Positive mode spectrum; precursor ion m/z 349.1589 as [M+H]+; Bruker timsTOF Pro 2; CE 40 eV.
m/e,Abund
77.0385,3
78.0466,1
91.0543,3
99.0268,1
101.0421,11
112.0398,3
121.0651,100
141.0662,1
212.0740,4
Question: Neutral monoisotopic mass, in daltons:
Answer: 348.1508
Question: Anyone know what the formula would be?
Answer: C18H24N2O3S
Question: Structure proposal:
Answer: COc1ccc(CN2CC(C(=O)NC3CCSCC3)CC2=O)cc1
